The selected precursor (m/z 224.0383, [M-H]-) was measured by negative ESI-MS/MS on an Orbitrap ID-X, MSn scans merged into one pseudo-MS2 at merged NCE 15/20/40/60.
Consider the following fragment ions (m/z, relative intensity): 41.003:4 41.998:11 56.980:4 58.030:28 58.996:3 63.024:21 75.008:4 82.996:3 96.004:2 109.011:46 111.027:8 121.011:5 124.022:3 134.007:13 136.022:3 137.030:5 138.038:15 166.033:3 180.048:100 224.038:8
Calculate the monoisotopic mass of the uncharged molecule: 225.0460. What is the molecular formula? C10H11NO3S. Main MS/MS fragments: 180.048 C9H10NOS-, 109.011 C6H5S-, 58.030 C2H4NO-. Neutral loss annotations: CO2 (carbon dioxide) to 180.048. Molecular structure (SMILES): c1(C(=O)O)cc2c(s1)CCN(C(C)=O)C2. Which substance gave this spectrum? 5-acetyl-4H,5H,6H,7H-thieno[3,2-c]pyridine-2-carboxylic acid.
